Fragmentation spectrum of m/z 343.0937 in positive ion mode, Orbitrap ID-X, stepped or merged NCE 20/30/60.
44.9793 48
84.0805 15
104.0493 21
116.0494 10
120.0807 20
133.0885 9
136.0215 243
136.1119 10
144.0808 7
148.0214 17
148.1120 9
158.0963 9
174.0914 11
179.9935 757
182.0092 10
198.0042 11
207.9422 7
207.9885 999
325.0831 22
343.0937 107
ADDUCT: [M+H]+
CANDIDATE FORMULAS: C18H18N2OS2 (+1.1 ppm), C10H12ClFN10O (-1.1 ppm), C12H15ClF4N4O (-1.8 ppm), C13H11ClN10 (+2.2 ppm); 49 CHNOPSFCl formulas within 5 ppm
FORMULA: C18H18N2OS2
PRECURSOR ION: C18H19N2OS2+
RDBE: 11
SMILES: CCc1cccc(C)c1NC(=O)CSc1nc2ccccc2s1
